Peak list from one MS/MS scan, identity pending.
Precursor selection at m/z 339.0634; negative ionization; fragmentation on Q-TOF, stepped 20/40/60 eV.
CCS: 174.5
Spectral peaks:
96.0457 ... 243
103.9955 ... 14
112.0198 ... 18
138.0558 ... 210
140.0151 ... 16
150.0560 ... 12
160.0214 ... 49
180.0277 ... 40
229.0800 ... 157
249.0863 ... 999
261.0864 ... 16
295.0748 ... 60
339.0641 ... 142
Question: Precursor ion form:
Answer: [M-H]-
Question: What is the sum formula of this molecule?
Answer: C12H15F3N2O4S
Question: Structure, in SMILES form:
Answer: O=C(NC1(C(=O)O)CCSC1)C1CC(=O)N(CC(F)(F)F)C1
